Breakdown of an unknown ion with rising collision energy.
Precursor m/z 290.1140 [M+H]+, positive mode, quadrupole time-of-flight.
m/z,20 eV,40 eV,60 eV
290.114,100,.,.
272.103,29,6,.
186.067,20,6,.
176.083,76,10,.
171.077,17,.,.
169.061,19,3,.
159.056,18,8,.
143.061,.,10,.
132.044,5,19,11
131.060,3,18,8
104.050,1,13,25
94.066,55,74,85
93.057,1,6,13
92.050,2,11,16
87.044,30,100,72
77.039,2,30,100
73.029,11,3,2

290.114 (C14H16N3O4+) dominates at low energy and 77.039 (C6H5+) at high energy.
Fragments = 272.103 C14H14N3O3+; 186.067 C10H8N3O+; 176.083 C9H10N3O+; 171.077 C7H11N2O3+; 169.061 C7H9N2O3+; 132.044 C8H6NO+; 104.050 C7H6N+; 94.066 C6H8N+
Formula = C14H15N3O4
Smiles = O=C(Cc1noc(C2COCCO2)n1)Nc1ccccc1
